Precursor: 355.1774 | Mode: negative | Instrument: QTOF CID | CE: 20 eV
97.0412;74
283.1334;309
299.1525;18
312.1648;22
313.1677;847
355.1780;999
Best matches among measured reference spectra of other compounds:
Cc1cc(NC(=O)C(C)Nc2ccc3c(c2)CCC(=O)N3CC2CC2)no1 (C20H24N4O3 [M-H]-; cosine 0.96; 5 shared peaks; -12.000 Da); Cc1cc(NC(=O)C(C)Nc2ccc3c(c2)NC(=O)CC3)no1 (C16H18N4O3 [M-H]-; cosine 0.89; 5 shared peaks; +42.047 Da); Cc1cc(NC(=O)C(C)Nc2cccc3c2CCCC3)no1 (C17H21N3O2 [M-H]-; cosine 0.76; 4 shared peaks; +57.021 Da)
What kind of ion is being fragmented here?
[M-H]-
Uncharged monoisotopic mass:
356.1848
Formula:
C19H24N4O3
Any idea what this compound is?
N-(5-methyl-1,2-oxazol-3-yl)-2-[(2-oxo-1-propyl-1,2,3,4-tetrahydroquinolin-6-yl)amino]propanamide
Canonical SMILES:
CCCN1C(=O)CCc2cc(NC(C)C(=O)Nc3cc(C)on3)ccc21
